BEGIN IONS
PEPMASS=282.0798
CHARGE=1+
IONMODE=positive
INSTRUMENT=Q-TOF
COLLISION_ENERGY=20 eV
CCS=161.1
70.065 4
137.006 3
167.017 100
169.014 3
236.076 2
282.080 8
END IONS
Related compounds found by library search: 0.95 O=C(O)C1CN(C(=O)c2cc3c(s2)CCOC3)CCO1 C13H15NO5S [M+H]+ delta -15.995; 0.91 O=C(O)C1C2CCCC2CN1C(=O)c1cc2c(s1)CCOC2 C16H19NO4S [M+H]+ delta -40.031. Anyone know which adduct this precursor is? [M+H]+. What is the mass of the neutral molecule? 281.0722. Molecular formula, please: C13H15NO4S. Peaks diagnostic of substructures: 70.065 = pyrrolinium (proline/pyrrolidine immonium). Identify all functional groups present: carboxylic acid, amide, pyrrolidine, thiophene. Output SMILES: O=C(O)C1CCCN1C(=O)c1cc2c(s1)CCOC2.
